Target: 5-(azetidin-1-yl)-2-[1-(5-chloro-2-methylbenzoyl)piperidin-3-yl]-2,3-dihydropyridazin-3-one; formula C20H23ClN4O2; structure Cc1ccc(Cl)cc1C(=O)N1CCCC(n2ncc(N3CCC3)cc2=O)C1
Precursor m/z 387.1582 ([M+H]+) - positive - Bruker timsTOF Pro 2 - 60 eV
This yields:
# +++, over 30%
125.0158 [C7H6Cl+]; 153.0113 [C8H6ClO+]
# ++, 5 to 30%
89.0391 [C7H5+]; 99.0001; 124.0513 [C5H6N3O+]; 152.0826 [C7H10N3O+]
Ion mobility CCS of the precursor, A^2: 193.6
